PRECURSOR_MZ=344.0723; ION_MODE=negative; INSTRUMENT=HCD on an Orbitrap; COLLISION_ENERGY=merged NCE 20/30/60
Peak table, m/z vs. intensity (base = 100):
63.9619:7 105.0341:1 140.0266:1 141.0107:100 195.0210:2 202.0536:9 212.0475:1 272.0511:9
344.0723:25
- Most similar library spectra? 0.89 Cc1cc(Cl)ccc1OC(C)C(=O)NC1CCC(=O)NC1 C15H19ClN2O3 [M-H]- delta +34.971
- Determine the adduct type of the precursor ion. [M-H]-
- Which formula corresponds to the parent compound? C15H20ClNO4S
- Fragment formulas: 272.0511 C12H15ClNO2S-, 202.0536 C8H12NO3S-, 141.0107 C7H6ClO-, 63.9619 O2S-
- Putative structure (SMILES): Cc1ccc(Cl)c(OC(C)C(=O)NC2CCS(=O)(=O)CC2)c1
